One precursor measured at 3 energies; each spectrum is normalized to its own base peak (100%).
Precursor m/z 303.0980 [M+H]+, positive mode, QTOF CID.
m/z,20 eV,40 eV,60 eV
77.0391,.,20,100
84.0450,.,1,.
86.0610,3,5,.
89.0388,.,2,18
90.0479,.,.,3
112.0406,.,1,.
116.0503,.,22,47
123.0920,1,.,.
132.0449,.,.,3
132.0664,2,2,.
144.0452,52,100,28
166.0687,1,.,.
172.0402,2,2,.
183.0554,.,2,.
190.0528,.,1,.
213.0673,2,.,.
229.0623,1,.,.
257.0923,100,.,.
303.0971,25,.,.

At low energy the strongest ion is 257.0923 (C14H13N2O3+), but at high energy 77.0391 (C6H5+) outgrows it.
Assigned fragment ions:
257.0923 C14H13N2O3+, 144.0452 C9H6NO+, 116.0503 C8H6N+, 77.0391 C6H5+
What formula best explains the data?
C15H14N2O5
Suggested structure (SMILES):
O=C(O)C1CN(C(=O)c2cc(-c3ccccc3)no2)CCO1
